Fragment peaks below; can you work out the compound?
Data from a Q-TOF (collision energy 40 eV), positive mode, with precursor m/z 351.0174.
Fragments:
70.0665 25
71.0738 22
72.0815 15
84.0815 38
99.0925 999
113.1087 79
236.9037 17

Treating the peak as [M+H]+ leaves a neutral of 351.0174 - 1.0073 = 350.0101 Da.
Allowing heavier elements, C12H16BrFN2O2S fits at +0.4 ppm (RDBE 5).
Diagnostic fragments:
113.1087 C6H13N2+, loss of C6H4BrFO2S
99.0925 C5H11N2+, loss of C7H6BrFO2S
84.0815 C5H10N+, loss of C7H7BrFNO2S
Fragment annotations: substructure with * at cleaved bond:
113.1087 *N1CC(C)NC(C)C1
Our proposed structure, CC1CN(S(=O)(=O)c2ccc(F)cc2Br)CC(C)N1, matches the formula C12H16BrFN2O2S.
